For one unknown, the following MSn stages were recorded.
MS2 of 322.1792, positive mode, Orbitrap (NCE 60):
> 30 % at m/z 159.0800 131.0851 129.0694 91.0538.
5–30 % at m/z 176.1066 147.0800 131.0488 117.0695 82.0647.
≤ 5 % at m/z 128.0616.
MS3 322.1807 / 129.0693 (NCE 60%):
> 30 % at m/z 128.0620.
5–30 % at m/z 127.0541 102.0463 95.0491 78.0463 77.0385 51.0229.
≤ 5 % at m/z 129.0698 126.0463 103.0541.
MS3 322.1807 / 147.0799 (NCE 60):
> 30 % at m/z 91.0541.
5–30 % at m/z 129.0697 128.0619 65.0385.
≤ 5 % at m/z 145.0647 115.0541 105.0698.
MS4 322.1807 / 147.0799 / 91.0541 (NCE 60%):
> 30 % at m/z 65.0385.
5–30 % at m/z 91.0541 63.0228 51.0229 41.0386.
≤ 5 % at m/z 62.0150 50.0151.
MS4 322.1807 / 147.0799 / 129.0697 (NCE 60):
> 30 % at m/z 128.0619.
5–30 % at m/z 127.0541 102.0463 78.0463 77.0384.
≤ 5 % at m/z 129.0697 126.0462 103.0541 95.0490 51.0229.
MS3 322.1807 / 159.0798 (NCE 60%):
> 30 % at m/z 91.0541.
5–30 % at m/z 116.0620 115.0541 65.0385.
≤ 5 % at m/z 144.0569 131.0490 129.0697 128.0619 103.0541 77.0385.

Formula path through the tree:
C21H24NO2+, minus C11H15NO2 gives C10H9+
C21H24NO2+, minus C11H13NO gives C10H11O+, minus C3H4O gives C7H7+
C21H24NO2+, minus C11H13NO gives C10H11O+, minus H2O gives C10H9+
C21H24NO2+, minus C10H13NO gives C11H11O+
Q: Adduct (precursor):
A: [M+H]+
Q: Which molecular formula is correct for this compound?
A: C21H23NO2
Q: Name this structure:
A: N-(3-(benzofuran-2-yl)propyl)-4-phenylbutanamide
Q: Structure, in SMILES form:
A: O=C(CCCc1ccccc1)NCCCc1cc2ccccc2o1
